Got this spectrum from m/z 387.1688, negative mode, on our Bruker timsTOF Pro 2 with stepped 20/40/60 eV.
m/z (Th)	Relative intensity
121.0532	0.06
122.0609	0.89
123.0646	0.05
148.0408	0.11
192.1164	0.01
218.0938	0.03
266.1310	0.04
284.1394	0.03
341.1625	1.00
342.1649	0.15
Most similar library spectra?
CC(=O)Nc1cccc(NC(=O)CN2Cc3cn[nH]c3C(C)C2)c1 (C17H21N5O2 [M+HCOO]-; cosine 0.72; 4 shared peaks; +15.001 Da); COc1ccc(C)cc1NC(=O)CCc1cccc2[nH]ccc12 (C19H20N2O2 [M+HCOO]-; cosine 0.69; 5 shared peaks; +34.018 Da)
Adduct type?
[M+HCOO]-
Which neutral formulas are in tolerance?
C14H30O7S (-1.8 ppm), C18H22N4O3 (+4.1 ppm), C15H26ClF3N2O (+5.9 ppm), C13H23ClN8O (+6.6 ppm), C17H27ClF4 (-9.2 ppm); 47 CHNOPSFCl formulas within 10 ppm
Anyone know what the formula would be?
C18H22N4O3
Q: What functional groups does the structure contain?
amide, lactam, phenol, benzene ring, pyrazole
Known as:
N-(2-hydroxy-5-methylphenyl)-1-methyl-2-(1-methyl-1H-pyrazol-4-yl)-6-oxopiperidine-3-carboxamide
Putative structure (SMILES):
Cc1ccc(O)c(NC(=O)C2CCC(=O)N(C)C2c2cnn(C)c2)c1
